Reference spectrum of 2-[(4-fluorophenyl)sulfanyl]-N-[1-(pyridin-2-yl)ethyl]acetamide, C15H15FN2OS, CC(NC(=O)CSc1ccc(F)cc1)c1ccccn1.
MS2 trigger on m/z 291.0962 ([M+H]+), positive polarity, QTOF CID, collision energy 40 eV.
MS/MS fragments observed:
m/z  Relative intensity  Annotation
78.034  9  C5H4N+
106.066  100
123.093  3
141.018  11  C7H6FS+
